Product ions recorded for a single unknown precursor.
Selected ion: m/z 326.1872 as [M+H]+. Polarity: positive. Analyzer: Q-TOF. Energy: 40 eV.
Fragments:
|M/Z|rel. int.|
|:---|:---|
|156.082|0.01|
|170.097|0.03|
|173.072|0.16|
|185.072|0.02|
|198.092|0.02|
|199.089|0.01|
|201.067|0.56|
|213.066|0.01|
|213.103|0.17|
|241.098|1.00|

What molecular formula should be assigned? C19H23N3O2
What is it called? 3-cyclopropyl-2-[3-(2,2-dimethylazetidin-1-yl)-3-oxopropyl]-3,4-dihydroquinazolin-4-one
Propose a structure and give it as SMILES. CC1(C)CCN1C(=O)CCc1nc2ccccc2c(=O)n1C1CC1
